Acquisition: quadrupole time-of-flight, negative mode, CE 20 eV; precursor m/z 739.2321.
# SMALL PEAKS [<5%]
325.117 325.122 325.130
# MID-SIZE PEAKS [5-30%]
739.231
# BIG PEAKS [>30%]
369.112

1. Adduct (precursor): [2M-H]-
2. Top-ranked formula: C16H22N2O6S
3. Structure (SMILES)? CCC1CN(c2ccc(S(N)(=O)=O)cc2C(=O)O)CC2(CCOC2)O1
4. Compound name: 2-{7-ethyl-2,6-dioxa-9-azaspiro[4.5]decan-9-yl}-5-sulfamoylbenzoic acid
